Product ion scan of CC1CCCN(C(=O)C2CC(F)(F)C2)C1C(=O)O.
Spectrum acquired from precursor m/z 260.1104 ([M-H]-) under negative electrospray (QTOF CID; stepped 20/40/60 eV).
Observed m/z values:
strong (>30%): 176.1083 196.1142 260.1102
medium (5-30%): 142.0876 216.1205
weak (<5%): 148.0771 174.0922 194.0987
